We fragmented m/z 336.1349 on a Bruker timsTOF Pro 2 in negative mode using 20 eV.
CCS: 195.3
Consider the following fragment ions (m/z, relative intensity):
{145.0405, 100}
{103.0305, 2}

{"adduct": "[M-H]-", "formula": "C19H19N3O3", "smiles": "c1(NC(=O)c2cc(-c3cccnc3)on2)cc(C(C)(C)C)ccc1O", "name": "N-(5-tert-butyl-2-hydroxyphenyl)-5-(pyridin-3-yl)-1,2-oxazole-3-carboxamide"}
